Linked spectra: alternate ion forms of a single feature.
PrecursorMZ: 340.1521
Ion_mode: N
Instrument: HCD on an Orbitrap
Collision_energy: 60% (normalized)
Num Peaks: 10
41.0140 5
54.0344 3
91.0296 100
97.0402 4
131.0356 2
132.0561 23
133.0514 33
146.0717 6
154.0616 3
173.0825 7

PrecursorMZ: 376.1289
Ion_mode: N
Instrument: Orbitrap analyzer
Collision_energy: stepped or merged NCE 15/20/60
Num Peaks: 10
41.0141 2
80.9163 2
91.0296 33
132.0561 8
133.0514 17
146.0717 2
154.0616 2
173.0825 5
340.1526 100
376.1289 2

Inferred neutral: 341.1594 from 340.1521 as [M-H]-; 341.1595 from 376.1289 as [M+Cl]-
Question: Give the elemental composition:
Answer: C16H19N7O2
Question: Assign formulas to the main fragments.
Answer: from the [M+Cl]- precursor, 340.1526 C16H18N7O2-, 173.0825 C9H9N4-, 133.0514 C6H5N4-, 132.0561 C7H6N3-, 91.0296 C5H3N2-
Question: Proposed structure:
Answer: Cn1c(N2CCC(Nc3ncnn4cccc34)C2)cc(=O)n(C)c1=O
